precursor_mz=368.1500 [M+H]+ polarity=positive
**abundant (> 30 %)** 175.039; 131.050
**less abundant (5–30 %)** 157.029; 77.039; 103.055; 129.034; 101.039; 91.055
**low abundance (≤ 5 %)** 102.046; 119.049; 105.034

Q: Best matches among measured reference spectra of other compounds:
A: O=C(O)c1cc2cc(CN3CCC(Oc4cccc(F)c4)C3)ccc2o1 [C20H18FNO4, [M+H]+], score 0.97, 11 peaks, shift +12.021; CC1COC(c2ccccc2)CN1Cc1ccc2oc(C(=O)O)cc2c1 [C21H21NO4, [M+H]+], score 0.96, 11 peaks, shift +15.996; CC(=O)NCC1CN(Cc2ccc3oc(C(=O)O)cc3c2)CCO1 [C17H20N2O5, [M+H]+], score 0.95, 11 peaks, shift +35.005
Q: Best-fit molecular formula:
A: C21H21NO5
Q: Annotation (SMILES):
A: COc1cccc(C2CN(Cc3ccc4oc(C(=O)O)cc4c3)CCO2)c1
Q: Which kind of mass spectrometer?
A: Bruker timsTOF Pro 2
Q: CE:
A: 60 eV
Q: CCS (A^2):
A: 197.8
